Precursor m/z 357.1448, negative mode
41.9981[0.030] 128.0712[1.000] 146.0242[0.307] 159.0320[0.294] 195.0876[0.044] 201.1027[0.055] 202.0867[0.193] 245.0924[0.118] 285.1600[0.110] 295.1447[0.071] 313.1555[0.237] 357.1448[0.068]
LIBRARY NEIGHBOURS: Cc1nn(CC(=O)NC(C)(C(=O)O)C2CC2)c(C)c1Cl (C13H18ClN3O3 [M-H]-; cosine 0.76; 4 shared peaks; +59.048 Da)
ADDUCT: [M-H]-
CANDIDATE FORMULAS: C22H27ClS (-0.3 ppm), C19H22N2O5 (-2.2 ppm), C10H24FN6O5P (-2.5 ppm), C10H24F2N8S2 (-3.5 ppm); 35 CHNOPSFCl formulas within 5 ppm
FORMULA: C19H22N2O5
SMILES: CC(C)C(C(=O)N1CCC(C)(C(=O)O)C1)N1C(=O)c2ccccc2C1=O
INSTRUMENT: Orbitrap ID-X
COLLISION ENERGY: NCE 30%
